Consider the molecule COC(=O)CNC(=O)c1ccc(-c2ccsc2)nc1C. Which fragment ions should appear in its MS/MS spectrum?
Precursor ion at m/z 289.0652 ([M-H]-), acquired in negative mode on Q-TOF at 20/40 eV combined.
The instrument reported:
+++ (above 30% of base peak): [257.0402]
++ (5-30%): [174.0375 211.0317]
+ (below 5%): [174.0467 185.0210 213.0494 213.0565]
Collision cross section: 172.7
